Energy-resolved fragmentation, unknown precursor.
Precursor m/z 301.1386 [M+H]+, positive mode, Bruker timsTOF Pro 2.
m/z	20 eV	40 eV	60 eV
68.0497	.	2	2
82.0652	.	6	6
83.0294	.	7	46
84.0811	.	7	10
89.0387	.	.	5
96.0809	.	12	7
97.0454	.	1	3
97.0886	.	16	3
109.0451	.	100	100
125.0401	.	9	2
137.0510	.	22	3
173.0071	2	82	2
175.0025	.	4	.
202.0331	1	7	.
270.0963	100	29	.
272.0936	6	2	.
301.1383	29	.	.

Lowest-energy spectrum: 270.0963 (C13H17FNO2S+) on top. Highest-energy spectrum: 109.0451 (C7H6F+) on top.
fragments: 270.0963 C13H17FNO2S+; 173.0071 C7H6FO2S+; 109.0451 C7H6F+; 97.0886 C6H11N+; 96.0809 C6H10N+
formula: C14H21FN2O2S
smiles: CNCC1CCN(S(=O)(=O)c2cc(C)ccc2F)CC1
